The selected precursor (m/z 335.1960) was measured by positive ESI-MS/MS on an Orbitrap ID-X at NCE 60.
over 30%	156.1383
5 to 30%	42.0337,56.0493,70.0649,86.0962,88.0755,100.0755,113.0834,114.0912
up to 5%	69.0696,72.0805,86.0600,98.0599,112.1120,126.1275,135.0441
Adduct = [M+H]+
Formula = C18H26N2O4
Smiles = C(C)(C(=O)NCc1ccc(C(=O)O)cc1)N1CCOC(C(C)C)C1
